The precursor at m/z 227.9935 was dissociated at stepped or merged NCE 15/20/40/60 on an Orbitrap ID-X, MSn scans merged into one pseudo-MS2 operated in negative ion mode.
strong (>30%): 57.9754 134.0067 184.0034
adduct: [M-H]-
neutral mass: 229.0009
formula: C9H5F2NO2S
neutral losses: CO2 (carbon dioxide) to 184.0034
smiles: O=C(O)C(F)(F)c1nc2ccccc2s1
name: 2-(1,3-benzothiazol-2-yl)-2,2-difluoroacetic acid
